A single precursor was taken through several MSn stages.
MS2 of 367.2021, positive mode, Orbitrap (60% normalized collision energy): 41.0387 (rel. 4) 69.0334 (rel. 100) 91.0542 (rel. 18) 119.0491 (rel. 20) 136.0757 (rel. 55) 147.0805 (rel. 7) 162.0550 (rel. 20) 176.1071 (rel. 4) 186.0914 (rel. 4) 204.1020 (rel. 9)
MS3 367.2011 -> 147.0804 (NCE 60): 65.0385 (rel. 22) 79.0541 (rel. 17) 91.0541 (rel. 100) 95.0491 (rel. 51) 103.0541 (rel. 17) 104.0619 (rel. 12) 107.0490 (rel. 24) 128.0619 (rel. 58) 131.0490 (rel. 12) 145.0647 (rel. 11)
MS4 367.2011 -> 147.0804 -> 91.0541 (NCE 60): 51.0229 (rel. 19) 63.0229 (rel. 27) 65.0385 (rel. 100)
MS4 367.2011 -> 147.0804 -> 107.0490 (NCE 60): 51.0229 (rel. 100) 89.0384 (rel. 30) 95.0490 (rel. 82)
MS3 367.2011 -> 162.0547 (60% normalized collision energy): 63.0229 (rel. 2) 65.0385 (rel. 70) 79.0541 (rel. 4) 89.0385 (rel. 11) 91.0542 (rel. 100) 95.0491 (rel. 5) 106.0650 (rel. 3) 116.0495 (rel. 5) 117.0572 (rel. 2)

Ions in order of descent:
C22H27N2O3+ -(C12H16N2O2)-> C10H11O+ -(C3H4O)-> C7H7+
C22H27N2O3+ -(C12H16N2O2)-> C10H11O+ -(C3H4)-> C7H7O+
C22H27N2O3+ -(C13H19NO)-> C9H8NO2+
1. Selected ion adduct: [M+H]+
2. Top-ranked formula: C22H26N2O3
3. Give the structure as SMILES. CCC1Oc2cc(C(C)NCCc3ccc4c(c3)CCO4)ccc2NC1=O
